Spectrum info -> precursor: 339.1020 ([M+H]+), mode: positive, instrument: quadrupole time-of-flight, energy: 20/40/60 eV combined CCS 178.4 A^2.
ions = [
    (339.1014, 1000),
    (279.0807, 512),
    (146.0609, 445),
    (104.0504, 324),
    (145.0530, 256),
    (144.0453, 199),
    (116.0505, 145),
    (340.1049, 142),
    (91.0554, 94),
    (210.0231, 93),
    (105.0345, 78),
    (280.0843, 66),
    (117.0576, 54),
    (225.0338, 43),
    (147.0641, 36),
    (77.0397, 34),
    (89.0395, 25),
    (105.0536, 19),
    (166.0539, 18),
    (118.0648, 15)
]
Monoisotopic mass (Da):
338.0936
Parent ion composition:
C15H19N2O5S+
Fragment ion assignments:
279.0807 C13H15N2O3S+, 146.0609 C9H8NO+, 145.0530 C9H7NO+
Suggest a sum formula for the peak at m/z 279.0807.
C13H15N2O3S+
What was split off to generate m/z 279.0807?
C2H4O2
What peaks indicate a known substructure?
77.0397 = phenyl
Neutral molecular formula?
C15H18N2O5S
Rings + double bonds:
8
Functional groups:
ester, methoxy, sulfonamide, benzene ring
What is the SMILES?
COC(=O)C(NS(=O)(=O)c1cnc(-c2ccccc2)o1)C(C)C
